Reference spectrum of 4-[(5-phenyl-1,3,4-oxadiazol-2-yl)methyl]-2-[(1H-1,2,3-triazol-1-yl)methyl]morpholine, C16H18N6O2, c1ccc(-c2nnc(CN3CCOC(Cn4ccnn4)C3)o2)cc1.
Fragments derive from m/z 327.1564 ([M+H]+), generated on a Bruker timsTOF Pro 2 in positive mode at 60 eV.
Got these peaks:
+++, over 30%: m/z 77.038; 80.050; 82.065; 83.073; 98.060; 105.033; 112.076
++, 5 to 30%: m/z 67.042; 68.049; 70.065; 81.044; 84.044; 84.081; 94.065; 96.044; 96.081; 103.054; 108.055; 138.066; 181.110
Ion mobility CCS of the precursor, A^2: 174.7
